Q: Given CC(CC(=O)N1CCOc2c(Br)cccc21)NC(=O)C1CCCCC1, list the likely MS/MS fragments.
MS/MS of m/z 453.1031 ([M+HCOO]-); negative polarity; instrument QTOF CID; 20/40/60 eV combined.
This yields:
Strong (> 30 %): 211.9718 [C8H7BrNO-], 407.0974 [C19H24BrN2O3-]. Medium (5–30 %): 78.9192 [Br-], 126.0926 [C7H12NO-], 453.1012. Weak (≤ 5 %): 280.0026.
CCS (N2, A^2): 200.9
